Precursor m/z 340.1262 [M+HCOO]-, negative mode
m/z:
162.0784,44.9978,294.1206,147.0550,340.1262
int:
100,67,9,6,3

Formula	C12H17N5O4
Fragments	294.1206 C12H16N5O4-; 162.0784 C7H8N5-; 147.0550 C6H5N5-
Smiles	n1(C2OC(CO)C(O)C2O)cnc2c(N(C)C)ncnc21
Name	N6,N6-Dimethyladenosine
Instrument	Orbitrap ID-X
Collision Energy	merged NCE 15/20/60
